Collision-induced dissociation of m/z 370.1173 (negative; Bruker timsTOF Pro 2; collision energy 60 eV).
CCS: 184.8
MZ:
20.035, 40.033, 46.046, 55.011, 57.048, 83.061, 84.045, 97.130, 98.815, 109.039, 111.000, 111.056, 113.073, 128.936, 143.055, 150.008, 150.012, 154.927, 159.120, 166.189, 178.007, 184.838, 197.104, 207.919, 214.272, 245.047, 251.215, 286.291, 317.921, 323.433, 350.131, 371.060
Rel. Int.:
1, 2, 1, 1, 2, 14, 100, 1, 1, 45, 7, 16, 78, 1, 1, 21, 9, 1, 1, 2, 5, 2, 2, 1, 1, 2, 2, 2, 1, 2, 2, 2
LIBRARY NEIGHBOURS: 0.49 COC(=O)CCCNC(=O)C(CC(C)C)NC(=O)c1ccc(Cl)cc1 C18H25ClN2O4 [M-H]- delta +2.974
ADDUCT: [M+HCOO]-
CANDIDATE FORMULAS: C15H20ClN3O3 (-0.7 ppm), C16H15F4N3 (-3.4 ppm), C12H21ClFN3O4 (-4.2 ppm), C11H21F2N5S2 (-4.8 ppm); 44 CHNOPSFCl formulas within 10 ppm
FORMULA: C15H20ClN3O3
FRAGMENTS: 178.007 C9H5ClNO-, 150.012 C8H5ClN-, 113.073 C5H9N2O-, 111.056 C5H7N2O-, 111.000 C6H4Cl-, 109.039 C5H5N2O-, 84.045 C4H6NO-, 83.061 C4H7N2-
GROUPS: lactam, methoxy, urea, benzene ring, piperazine, aryl chloride
SMILES: COC(CNC(=O)N1CCNC(=O)C1C)c1ccc(Cl)cc1
